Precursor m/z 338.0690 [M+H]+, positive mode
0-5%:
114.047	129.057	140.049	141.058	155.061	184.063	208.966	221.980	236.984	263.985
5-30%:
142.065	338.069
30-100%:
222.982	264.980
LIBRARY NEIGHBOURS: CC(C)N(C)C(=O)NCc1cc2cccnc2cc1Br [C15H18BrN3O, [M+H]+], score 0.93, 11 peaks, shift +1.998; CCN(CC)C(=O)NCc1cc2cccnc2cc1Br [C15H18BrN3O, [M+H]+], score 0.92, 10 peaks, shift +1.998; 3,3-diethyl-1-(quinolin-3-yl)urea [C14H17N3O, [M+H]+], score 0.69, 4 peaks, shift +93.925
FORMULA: C15H15NO6S
GROUPS: carboxylic acid; sulfonamide; benzene ring; morpholine; furan
SMILES: O=C(O)c1cccc(S(=O)(=O)N2CCOCC2c2ccco2)c1
INSTRUMENT: Bruker timsTOF Pro 2
COLLISION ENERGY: 20/40/60 eV combined
CCS: 173.3
